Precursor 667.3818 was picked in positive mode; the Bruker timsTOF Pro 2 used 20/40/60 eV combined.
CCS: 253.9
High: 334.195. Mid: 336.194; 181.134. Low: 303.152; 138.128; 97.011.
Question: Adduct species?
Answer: [2M+H]+
Question: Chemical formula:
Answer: C18H27N3OS
Question: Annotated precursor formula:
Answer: C36H55N6O2S2+
Question: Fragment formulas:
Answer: 334.195 C18H28N3OS+, 181.134 C10H17N2O+
Question: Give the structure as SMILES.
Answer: CN1C2CCCC1CC(NC(=O)N(Cc1cccs1)C1CC1)C2
